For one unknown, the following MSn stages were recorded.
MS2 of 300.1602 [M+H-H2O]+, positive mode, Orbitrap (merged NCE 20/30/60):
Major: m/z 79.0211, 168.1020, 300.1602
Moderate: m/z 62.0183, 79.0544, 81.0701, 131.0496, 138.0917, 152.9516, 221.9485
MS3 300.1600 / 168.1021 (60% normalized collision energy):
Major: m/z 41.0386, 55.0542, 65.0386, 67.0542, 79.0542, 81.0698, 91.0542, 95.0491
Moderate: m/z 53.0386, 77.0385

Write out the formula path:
C18H22NO3+, minus C9H8O gives C9H14NO2+
FORMULA	C18H23NO4
SMILES	O=C(O)C(CC(=O)N1CCC2(CCOCC2)C1)c1ccccc1
